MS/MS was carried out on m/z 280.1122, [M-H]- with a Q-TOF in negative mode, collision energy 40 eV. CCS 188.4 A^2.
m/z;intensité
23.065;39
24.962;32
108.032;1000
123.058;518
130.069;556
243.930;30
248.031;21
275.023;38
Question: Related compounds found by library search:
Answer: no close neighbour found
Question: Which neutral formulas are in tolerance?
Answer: C13H19N3O2S (-1.1 ppm), C15H20ClNO2 (+4.3 ppm), C8H14F3N7O (-6.1 ppm), C10H18ClF2N5 (-8.5 ppm); 22 CHNOPSFCl formulas within 10 ppm
Question: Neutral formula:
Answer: C13H19N3O2S
Question: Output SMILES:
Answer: Cn1cc(NC(=O)N2CCSC(C)(C)C2)ccc1=O
